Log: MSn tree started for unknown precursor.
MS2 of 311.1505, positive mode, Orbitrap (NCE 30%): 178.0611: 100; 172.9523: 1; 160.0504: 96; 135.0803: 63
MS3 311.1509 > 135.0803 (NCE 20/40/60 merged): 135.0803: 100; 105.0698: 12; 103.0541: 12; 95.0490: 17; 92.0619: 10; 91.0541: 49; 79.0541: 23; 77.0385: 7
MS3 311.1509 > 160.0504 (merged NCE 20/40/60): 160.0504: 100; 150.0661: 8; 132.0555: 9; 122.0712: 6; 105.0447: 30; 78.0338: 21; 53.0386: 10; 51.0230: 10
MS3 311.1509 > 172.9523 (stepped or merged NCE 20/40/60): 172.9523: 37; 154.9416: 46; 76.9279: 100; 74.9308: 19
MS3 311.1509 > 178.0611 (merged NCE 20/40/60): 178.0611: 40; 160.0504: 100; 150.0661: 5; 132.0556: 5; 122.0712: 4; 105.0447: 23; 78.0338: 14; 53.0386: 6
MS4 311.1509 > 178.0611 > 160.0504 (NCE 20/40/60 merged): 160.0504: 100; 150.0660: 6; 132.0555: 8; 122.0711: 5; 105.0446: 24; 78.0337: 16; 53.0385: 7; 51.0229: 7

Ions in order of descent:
C17H19N4O2+ -(C8H8N4O)-> C9H11O+
C17H19N4O2+ -(C9H13NO)-> C8H6N3O+
Adduct: [M+H]+
Formula: C17H18N4O2
Smiles: COc1cc(C)cc(CNC(=O)c2cnn3ccc(C)nc23)c1
